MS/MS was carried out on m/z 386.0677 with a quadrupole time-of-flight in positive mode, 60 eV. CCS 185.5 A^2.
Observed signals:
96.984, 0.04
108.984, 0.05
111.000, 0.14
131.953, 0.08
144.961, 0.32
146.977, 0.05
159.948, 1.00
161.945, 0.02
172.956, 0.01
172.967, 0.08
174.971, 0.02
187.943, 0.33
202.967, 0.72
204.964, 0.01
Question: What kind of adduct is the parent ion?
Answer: [M+H]+
Question: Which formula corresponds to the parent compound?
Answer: C16H17Cl2N3O4
Question: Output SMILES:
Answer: COc1cc(Cl)c(Cl)cc1C(=O)N1CC(OC)CC1c1nc(C)no1
